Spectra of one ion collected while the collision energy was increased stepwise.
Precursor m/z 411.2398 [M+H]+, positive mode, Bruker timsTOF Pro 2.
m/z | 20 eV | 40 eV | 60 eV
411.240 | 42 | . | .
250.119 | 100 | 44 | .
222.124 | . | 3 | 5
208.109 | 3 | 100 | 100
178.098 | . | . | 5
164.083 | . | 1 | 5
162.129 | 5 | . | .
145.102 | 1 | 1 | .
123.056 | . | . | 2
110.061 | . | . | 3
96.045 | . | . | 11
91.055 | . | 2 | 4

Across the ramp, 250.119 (C12H16N3O3+) is the base peak at the low end and 208.109 (C10H14N3O2+) at the high end.
{"formula": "C23H30N4O3", "smiles": "Cc1nc(N2CCOCC2)[nH]c(=O)c1CCC(=O)NCC1(c2ccccc2)CCC1"}
